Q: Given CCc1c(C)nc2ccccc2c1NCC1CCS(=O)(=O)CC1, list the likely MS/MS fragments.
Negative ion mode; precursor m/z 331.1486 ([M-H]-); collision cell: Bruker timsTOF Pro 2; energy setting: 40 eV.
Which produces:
ProductMz	int	ion
63.9620	100.0	O2S-
185.1080	99.7	C12H13N2-
267.1825	7.7
CCS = 183.5
